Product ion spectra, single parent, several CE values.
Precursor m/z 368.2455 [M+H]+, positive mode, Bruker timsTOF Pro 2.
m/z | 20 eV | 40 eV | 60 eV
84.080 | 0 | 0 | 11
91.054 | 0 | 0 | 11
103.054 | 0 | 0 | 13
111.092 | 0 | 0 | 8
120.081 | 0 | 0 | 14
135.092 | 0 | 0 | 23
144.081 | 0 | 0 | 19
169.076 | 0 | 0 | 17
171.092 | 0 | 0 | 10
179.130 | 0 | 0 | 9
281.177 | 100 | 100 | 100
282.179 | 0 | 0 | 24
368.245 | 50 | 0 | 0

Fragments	281.177 C17H21N4+; 171.092 C11H11N2+; 144.081 C10H10N+; 135.092 C8H11N2+; 120.081 C8H10N+; 103.054 C8H7+; 91.054 C7H7+; 84.080 C5H10N+
Formula	C21H29N5O
Smiles	c1ccc(C(CNc2cc(N3CCCCC3)ncn2)N2CCOCC2)cc1
